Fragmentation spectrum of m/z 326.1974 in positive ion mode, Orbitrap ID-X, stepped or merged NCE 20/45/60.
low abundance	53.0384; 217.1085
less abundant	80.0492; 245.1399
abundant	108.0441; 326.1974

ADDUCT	[M+H]+
FORMULA	C18H23N5O
SMILES	Cn1cccc1C(=O)N1CCN(c2cc3c(nn2)CCCC3)CC1
